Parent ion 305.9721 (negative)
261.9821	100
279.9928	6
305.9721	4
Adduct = [M-H]-
Candidate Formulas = C11H3FN3O5P (-0.2 ppm), C14H7Cl2NO3 (-3.0 ppm), C6H6F4N3O3PS (-3.2 ppm), C8H4F2N3O6P (-3.9 ppm); 28 CHNOPSFCl formulas within 5 ppm
Formula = C14H7Cl2NO3
Neutral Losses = CO2 (carbon dioxide) to 261.9821
Name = Tafamidis
Smiles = c1c(Cl)cc(Cl)cc1-c1nc2ccc(C(=O)O)cc2o1
Instrument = Orbitrap ID-X
Collision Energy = NCE 30
